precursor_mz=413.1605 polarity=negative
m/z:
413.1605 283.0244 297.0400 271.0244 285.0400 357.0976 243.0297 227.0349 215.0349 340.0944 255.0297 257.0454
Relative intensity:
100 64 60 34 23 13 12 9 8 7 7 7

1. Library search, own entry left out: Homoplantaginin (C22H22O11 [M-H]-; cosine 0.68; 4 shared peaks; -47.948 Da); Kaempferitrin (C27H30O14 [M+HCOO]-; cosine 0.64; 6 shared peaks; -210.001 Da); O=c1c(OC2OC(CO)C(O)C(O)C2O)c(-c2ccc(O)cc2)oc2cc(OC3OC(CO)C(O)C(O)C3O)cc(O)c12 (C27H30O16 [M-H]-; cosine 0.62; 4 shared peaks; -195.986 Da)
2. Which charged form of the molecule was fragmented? [M-H]-
3. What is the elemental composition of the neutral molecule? C23H26O7
4. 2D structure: c1(O)c(O)cc2oc3cc(O)c(CC=C(C)C)c(O)c3c(=O)c2c1CCC(C)(C)O
5. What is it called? Garcinone C
6. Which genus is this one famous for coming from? Garcinia
7. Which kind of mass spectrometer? Orbitrap ID-X, MSn scans merged into one pseudo-MS2
8. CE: merged NCE 20/40/60
